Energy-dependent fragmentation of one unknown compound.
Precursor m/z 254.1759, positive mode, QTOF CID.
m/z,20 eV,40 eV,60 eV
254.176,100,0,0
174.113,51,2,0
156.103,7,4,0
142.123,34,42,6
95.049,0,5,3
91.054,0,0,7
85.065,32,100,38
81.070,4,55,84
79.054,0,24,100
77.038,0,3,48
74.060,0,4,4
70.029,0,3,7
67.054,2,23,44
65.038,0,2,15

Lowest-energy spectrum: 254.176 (C14H24NO3+) on top. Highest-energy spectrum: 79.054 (C6H7+) on top.
Ionization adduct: [M+H]+
Which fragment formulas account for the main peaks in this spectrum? 174.113 C8H16NO3+; 142.123 C8H16NO+; 85.065 C5H9O+; 81.070 C6H9+; 79.054 C6H7+; 77.038 C6H5+; 67.054 C5H7+; 65.038 C5H5+
What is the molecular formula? C14H23NO3
Enter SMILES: CC1CCC(C(=O)N2CCOC3(CCCC3)C2)O1
